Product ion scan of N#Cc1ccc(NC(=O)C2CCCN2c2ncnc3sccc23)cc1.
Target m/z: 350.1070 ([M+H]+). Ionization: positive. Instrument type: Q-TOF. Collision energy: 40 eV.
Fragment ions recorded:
ms2 <- data.frame(mz = c(136.0095, 137.0168, 150.0252, 152.0281, 163.0327, 164.0283, 175.0330, 176.0288, 177.0362, 178.0440, 204.0599, 205.0670, 222.0696, 232.0551, 253.0550, 350.1081),
  I = c(6, 3, 32, 3, 3, 5, 16, 25, 100, 16, 72, 49, 6, 7, 2, 56),
  ion = c("C6H4N2S+", "C6H5N2S+", NA, "C6H6N3S+", "C8H7N2S+", "C7H6N3S+", "C9H7N2S+", "C8H6N3S+", NA, "C8H8N3S+", "C10H10N3S+", NA, NA, "C11H10N3OS+", "C13H9N4S+", "C18H16N5OS+"))
CCS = 189.6
